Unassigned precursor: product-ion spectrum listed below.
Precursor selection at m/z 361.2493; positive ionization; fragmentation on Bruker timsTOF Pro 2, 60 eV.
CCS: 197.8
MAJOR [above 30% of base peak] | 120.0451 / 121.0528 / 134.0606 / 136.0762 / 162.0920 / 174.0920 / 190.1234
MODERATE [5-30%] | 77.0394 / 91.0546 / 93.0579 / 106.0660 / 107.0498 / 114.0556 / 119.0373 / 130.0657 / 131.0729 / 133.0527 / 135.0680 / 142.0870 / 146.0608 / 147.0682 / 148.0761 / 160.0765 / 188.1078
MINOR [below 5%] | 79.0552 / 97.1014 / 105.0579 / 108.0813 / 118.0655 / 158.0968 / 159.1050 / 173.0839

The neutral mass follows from [M+H]+ as 361.2493 - 1.0073 = 360.2420 Da.
Neutral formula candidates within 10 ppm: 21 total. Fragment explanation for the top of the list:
C21H32N2O3 +2.0 ppm, 98%
C17H28N8O +9.5 ppm, 96%
C18H34ClFN4 -9.9 ppm, 82%
C21H32N2O3 accounts for m/z 142.0870 as C7H12NO2+, something the runner-up C17H28N8O cannot do.
The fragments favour C21H32N2O3 (+2.0 ppm; RDBE 7).
Reading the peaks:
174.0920 C11H12NO+, loss of C10H21NO2
162.0920 C10H12NO+, loss of C11H21NO2
136.0762 C8H10NO+, loss of C13H23NO2
121.0528 C7H7NO+, loss of C14H26NO2
120.0451 C7H6NO+, loss of C14H27NO2
Annotation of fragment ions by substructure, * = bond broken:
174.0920 *Oc1ccccc1N1CCC(*)CC1
121.0528 *N(*)c1ccccc1OC
120.0451 *N(*)c1ccccc1OC
The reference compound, C1CC(C)CCC1OCC(=O)NC1CCN(c2ccccc2OC)CC1, has the formula C21H32N2O3.
